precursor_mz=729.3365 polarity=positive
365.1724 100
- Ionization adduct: [2M+H]+
- Which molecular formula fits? C19H20N6O2
- Precursor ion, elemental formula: C38H41N12O4+
- Instrument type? Bruker timsTOF Pro 2
- Energy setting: 40 eV
- CCS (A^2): 260.5
